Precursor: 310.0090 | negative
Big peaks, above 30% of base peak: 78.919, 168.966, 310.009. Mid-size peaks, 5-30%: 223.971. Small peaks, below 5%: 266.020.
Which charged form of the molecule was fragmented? [M-H]-. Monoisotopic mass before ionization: 311.0157. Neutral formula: C13H14BrNO3. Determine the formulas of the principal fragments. 223.971 C9H7BrNO-; 168.966 C7H6Br-; 78.919 Br-. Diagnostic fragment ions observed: 78.919 = bromide. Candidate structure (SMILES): O=C(O)CN(Cc1cccc(Br)c1)C(=O)C1CC1. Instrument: Bruker timsTOF Pro 2. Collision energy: 20 eV. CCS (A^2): 168.7.
